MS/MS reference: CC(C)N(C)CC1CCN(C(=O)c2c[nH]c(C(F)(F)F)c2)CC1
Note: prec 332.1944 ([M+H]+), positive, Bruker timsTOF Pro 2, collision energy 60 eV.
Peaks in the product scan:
142.010 100
98.097 50
162.017 50
114.015 14
Ion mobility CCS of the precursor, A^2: 175.7
